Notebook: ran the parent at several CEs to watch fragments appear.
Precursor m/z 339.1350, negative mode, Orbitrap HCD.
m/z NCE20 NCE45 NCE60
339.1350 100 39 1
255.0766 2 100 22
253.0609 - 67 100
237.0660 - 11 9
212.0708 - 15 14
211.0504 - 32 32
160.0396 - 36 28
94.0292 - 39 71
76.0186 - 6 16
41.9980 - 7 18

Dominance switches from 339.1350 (C19H19N2O4-) to 253.0609 (C14H9N2O3-) across the collision energy range.
adduct: [M-H]-
formula: C19H20N2O4
smiles: CC(=O)c1cccc(NC(=O)c2ccc(OC3CCOCC3)nc2)c1
